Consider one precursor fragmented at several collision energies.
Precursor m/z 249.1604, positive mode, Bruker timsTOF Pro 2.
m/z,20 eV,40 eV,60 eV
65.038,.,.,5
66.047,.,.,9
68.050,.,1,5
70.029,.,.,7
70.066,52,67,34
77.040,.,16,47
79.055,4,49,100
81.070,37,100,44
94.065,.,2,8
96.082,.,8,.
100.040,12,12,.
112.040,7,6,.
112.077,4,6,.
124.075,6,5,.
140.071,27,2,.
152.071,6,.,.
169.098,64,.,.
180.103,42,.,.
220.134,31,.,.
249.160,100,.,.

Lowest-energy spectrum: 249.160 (C14H21N2O2+) on top. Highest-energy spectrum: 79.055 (C6H7+) on top.
Question: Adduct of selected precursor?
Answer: [M+H]+
Question: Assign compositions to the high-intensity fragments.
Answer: 220.134 C13H18NO2+; 180.103 C10H14NO2+; 169.098 C8H13N2O2+; 140.071 C7H10NO2+; 100.040 C4H6NO2+; 81.070 C6H9+; 79.055 C6H7+; 77.040 C6H5+
Question: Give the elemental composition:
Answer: C14H20N2O2
Question: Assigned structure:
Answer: O=C(NC1CC=CCC1)C1CC(=O)N(C2CC2)C1
